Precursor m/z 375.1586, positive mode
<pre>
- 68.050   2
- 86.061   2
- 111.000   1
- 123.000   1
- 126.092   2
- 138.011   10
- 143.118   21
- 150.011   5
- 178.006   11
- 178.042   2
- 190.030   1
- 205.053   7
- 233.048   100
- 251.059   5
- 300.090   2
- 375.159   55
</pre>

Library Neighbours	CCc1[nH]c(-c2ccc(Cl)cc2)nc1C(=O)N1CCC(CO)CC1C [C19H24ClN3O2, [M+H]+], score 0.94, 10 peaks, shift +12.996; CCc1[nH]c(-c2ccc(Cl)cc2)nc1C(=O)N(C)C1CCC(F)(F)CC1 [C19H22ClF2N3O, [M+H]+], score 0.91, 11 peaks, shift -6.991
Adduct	[M+H]+
Candidate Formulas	C19H23ClN4O2 (+1.0 ppm), C15H21F3N6S (+3.4 ppm), C16H26F4O3S (-6.8 ppm); 101 CHNOPSFCl formulas within 10 ppm
Formula	C19H23ClN4O2
Fragments	233.048 C12H10ClN2O+; 205.053 C11H10ClN2+; 143.118 C7H15N2O+
Smiles	CCc1[nH]c(-c2ccc(Cl)cc2)nc1C(=O)N1CC2OCCN(C)C2C1
Instrument	Bruker timsTOF Pro 2
Collision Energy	20/40/60 eV combined
Ccs	190.4
